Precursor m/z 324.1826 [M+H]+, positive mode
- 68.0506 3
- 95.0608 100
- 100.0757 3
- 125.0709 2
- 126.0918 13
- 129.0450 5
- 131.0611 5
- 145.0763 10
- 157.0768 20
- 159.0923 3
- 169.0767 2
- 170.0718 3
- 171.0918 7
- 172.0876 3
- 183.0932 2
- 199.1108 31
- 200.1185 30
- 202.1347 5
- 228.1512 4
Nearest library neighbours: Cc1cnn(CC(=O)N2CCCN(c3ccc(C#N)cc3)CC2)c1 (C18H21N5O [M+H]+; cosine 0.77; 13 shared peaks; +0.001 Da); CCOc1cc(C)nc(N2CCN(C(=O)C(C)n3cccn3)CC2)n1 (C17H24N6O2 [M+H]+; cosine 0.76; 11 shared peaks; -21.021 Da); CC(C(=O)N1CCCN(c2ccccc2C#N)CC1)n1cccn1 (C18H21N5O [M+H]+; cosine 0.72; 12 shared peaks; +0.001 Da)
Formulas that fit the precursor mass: C18H21N5O (+2.2 ppm), C13H21F4N5 (+6.2 ppm), C15H27F2NO2S (+7.0 ppm), C15H31ClNO2P (-8.6 ppm); 22 CHNOPSFCl formulas within 10 ppm
Give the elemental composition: C18H21N5O
Can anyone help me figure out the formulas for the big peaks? 200.1185 C12H14N3+; 157.0768 C10H9N2+; 145.0763 C9H9N2+; 126.0918 C7H12NO+; 95.0608 C5H7N2+
Output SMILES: CC(C(=O)N1CCCN(c2ccc(C#N)cc2)CC1)n1cccn1
Instrument: Bruker timsTOF Pro 2
Which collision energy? 40 eV
Collision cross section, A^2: 168.4
